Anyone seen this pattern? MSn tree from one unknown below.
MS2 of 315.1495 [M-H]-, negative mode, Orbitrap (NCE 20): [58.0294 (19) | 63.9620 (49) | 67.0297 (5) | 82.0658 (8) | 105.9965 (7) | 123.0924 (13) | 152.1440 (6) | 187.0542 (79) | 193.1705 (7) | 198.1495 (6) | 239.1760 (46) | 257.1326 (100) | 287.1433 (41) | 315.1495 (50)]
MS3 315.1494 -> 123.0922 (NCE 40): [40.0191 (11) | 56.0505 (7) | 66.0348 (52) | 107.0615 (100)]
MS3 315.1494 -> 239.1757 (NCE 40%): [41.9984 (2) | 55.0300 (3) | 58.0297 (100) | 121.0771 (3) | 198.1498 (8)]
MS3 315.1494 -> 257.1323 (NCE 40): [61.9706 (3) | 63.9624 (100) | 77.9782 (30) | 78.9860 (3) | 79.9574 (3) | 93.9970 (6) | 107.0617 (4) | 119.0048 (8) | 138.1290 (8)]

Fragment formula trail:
C13H23N4O3S- -(CH2N2O)-> C12H21N2O2S-
- Molecular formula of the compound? C13H24N4O3S
- Report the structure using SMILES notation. C(C)C(CC)C1CC(NS(=O)(=O)c2cn(C)nn2)CCO1
